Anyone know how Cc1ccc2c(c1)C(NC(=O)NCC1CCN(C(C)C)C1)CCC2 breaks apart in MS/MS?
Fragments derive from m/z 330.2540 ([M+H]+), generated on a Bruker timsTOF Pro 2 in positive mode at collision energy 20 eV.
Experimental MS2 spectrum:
mz	Intensity
330.2543	999
186.1604	84
169.1342	978
145.1015	73
143.1548	75
Ion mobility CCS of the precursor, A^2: 182.7
